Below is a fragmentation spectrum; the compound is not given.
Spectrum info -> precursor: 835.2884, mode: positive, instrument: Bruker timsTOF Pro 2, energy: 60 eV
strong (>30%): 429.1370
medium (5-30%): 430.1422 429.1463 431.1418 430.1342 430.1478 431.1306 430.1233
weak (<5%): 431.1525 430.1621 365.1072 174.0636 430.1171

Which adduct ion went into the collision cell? [2M+Na]+. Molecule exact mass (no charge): 406.1475. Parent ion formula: C38H46F2N8NaO6S2+. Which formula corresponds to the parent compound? C19H23FN4O3S. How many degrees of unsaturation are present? 10. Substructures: sulfonamide; benzene ring; piperidine; aryl fluoride. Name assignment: 5-(azetidin-1-yl)-2-[1-(2-fluoro-4-methylbenzenesulfonyl)piperidin-3-yl]-2,3-dihydropyridazin-3-one. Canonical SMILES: Cc1ccc(S(=O)(=O)N2CCCC(n3ncc(N4CCC4)cc3=O)C2)c(F)c1.
